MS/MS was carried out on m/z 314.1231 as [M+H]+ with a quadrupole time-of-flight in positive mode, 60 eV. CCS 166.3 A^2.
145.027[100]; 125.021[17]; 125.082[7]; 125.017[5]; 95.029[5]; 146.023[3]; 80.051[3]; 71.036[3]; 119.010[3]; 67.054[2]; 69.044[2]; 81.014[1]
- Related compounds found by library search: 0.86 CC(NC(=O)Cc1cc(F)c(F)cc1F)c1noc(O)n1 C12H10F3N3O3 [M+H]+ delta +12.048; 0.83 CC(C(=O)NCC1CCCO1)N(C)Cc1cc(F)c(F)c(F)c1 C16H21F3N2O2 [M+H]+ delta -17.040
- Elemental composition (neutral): C13H14F3N5O
- Identify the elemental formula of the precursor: C13H15F3N5O+
- Identified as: N-[1-(1H-1,2,3,4-tetrazol-5-yl)butyl]-2-(2,4,5-trifluorophenyl)acetamide
- SMILES: CCCC(NC(=O)Cc1cc(F)c(F)cc1F)c1nnn[nH]1
